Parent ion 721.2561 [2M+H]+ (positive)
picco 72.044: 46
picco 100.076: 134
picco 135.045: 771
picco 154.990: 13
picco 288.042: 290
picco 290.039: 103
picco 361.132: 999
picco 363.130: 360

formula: C19H21ClN2O3
diagnostic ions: 135.045 = methylenedioxybenzyl or methoxybenzoyl
smiles: CCN(CC)C(=O)c1ccc(NC(=O)c2ccc(OC)cc2)cc1Cl
name: 2-chloro-N,N-diethyl-4-(4-methoxybenzamido)benzamide
instrument: Bruker timsTOF Pro 2
collision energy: 60 eV
ccs: 267.2
